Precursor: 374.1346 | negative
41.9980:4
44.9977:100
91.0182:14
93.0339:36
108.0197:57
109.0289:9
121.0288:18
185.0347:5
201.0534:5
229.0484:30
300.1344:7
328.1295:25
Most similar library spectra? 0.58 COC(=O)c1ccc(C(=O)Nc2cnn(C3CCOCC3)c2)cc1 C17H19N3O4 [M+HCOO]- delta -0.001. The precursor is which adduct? [M+HCOO]-. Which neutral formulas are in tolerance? C10H16FN9O3 (+1.2 ppm), C15H21F2N3OS (-2.9 ppm), C11H24ClN3O6 (+3.1 ppm), C17H19N3O4 (-3.5 ppm); 22 CHNOPSFCl formulas within 5 ppm. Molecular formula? C17H19N3O4. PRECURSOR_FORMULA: C18H20N3O6-. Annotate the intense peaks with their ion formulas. 108.0197 C4H2N3O-, 93.0339 C6H5O-, 44.9977 CHO2-. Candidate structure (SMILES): O=C(Nc1cnn(CC2CCOCC2)c1)c1ccc2c(c1)OCO2. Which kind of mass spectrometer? Orbitrap ID-X. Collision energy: NCE 60.
